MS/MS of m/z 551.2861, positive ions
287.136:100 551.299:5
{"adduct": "[2M+Na]+", "neutral_mass": "264.1474", "formula": "C14H20N2O3", "fragments": "287.136 C14H20N2NaO3+", "instrument": "Bruker timsTOF Pro 2", "collision_energy": "20 eV", "ccs": "238.4"}
